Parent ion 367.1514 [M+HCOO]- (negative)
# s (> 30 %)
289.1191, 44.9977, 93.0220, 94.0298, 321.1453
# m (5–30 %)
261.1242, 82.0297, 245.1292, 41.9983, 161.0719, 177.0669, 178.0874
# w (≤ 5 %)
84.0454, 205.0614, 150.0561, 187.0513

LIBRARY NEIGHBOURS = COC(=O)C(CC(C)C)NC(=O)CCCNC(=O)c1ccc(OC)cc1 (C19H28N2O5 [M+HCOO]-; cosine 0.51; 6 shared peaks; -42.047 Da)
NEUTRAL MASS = 322.1529
FORMULA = C16H22N2O5
FRAGMENTS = 321.1453 C16H21N2O5-, 289.1191 C15H17N2O4-, 94.0298 C5H4NO-, 93.0220 C5H3NO-, 44.9977 CHO2-
NEUTRAL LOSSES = CH2O2 (formic acid from the adduct) to 321.1453
DIAGNOSTIC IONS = 41.9983 = cyanate
GROUPS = ester, amide, methoxy, pyridine
SMILES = COC(=O)CCCNC(=O)c1ccnc(OC2CCOCC2)c1
INSTRUMENT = Orbitrap ID-X, MSn scans merged into one pseudo-MS2
COLLISION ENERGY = merged NCE 15/20/40/60
